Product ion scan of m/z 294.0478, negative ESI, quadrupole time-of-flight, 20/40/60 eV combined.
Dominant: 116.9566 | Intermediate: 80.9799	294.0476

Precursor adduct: [M-H]-
Give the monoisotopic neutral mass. 295.0546
Candidate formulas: C13H14ClN3OS (+1.6 ppm), C8H9ClF3N7 (-3.1 ppm), C7H15F2NO7S (+4.6 ppm), C8H14ClF4N3S (+6.0 ppm); 54 CHNOPSFCl formulas within 10 ppm
What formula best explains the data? C13H14ClN3OS
Canonical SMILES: C1C(NC(=O)c2ccc(Cl)s2)CCc2nc(C)cn21
